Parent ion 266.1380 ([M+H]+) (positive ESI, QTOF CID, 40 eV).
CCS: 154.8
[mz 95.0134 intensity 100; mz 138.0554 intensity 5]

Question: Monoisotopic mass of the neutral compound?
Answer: 265.1314
Question: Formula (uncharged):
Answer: C14H19NO4
Question: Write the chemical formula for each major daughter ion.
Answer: 138.0554 C7H8NO2+, 95.0134 C5H3O2+
Question: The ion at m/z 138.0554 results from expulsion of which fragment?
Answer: C7H12O2
Question: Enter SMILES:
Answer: O=C(c1ccoc1)N1CCOCC1C1CCCC1O
